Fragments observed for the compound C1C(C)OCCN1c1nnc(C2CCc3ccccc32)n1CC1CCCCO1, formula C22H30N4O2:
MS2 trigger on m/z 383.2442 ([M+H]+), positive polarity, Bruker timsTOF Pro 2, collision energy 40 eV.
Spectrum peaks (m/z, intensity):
intense: 285.1722 [C16H21N4O+] / 383.2450 [C22H31N4O2+]
moderate: 81.0714 [C6H9+] / 99.0816 [C6H11O+] / 227.1298 [C13H15N4+] / 241.1459 [C14H17N4+]
